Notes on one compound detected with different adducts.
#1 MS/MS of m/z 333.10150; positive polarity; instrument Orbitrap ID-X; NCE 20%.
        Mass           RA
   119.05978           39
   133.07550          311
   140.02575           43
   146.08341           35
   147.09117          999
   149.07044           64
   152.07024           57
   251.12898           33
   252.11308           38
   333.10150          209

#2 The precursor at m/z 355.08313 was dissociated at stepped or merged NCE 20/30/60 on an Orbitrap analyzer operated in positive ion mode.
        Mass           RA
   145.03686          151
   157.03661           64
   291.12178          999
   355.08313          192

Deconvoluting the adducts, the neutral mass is 332.0942 from 333.10150 as [M+H]+, 332.0939 from 355.08313 as [M+Na]+.
formula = C15H16N4O3S
fragments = from the [M+Na]+ precursor, 291.12178 C15H16N4NaO+; 157.03661 C7H6N2NaO+; 145.03686 C6H6N2NaO+
smiles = c1(C(=O)NCCN2c3ccccc3N(C)S2(=O)=O)ccccn1
